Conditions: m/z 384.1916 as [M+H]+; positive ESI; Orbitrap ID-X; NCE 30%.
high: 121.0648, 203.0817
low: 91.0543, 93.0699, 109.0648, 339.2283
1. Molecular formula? C21H25N3O4
2. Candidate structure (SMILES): COc1ccccc1CN(CCO)C(=O)c1ccc2c(c1)NC(=O)C(C)N2C
